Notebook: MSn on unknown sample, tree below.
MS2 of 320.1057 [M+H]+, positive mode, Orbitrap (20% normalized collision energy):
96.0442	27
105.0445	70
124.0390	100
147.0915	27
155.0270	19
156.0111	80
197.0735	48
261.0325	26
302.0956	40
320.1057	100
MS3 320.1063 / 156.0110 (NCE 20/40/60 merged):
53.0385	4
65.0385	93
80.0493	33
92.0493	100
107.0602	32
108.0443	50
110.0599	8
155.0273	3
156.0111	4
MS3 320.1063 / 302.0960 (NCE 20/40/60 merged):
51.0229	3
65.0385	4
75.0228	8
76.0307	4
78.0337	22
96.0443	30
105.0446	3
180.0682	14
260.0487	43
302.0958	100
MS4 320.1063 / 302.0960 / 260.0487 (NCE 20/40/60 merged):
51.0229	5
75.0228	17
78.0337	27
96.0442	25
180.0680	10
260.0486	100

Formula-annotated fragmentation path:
C15H18N3O3S+, minus C9H12N2O gives C6H6NO2S+
C15H18N3O3S+, minus H2O gives C15H16N3O2S+, minus C3H6 gives C12H10N3O2S+
FORMULA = C15H17N3O3S
SMILES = CC(C)NS(=O)(=O)c1ccc(NC(=O)c2ccccn2)cc1
NAME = N-{4-[(isopropylamino)sulfonyl]phenyl}-2-pyridinecarboxamide
